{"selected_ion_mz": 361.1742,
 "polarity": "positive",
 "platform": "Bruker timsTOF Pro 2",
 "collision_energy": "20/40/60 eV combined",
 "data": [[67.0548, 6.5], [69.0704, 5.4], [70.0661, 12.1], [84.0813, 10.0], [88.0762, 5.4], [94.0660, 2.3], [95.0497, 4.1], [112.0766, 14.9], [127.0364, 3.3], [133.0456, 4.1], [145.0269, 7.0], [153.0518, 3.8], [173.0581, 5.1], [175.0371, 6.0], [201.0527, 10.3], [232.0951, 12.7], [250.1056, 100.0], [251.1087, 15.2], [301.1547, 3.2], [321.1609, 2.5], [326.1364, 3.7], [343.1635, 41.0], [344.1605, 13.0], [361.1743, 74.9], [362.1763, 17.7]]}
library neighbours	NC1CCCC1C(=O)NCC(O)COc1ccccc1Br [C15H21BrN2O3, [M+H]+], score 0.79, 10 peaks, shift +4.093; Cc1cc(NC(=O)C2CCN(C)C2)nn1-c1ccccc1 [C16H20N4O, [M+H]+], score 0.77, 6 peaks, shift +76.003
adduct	[M+H]+
neutral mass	360.1661
candidate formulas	C12H29N2O8P (+2.1 ppm), C17H23F3N2O3 (+2.3 ppm), C17H29O6P (-9.0 ppm); 69 CHNOPSFCl formulas within 10 ppm
formula	C17H23F3N2O3
fragments	343.1635 C17H22F3N2O2+; 250.1056 C11H15F3NO2+; 232.0951 C11H13F3NO+; 112.0766 C6H10NO+; 70.0661 C4H8N+
name	2-amino-N-{2-hydroxy-3-[4-(trifluoromethyl)phenoxy]propyl}-N-methylcyclopentane-1-carboxamide
smiles	CN(CC(O)COc1ccc(C(F)(F)F)cc1)C(=O)C1CCCC1N
